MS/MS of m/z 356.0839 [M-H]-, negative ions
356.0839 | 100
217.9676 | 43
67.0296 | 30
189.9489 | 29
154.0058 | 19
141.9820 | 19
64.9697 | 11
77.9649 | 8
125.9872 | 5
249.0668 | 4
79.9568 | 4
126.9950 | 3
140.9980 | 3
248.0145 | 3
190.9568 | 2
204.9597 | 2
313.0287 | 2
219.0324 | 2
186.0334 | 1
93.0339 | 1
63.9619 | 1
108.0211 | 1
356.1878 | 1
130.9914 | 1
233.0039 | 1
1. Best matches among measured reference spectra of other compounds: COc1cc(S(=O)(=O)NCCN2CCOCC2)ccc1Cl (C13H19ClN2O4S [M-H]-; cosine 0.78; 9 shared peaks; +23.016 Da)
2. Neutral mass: 357.0914
3. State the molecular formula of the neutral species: C15H20ClN3O3S
4. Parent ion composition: C15H19ClN3O3S-
5. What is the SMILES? CCCOc1cc(S(=O)(=O)NCCCn2ccnc2)ccc1Cl
6. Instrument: Orbitrap ID-X
7. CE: merged NCE 20/45/60
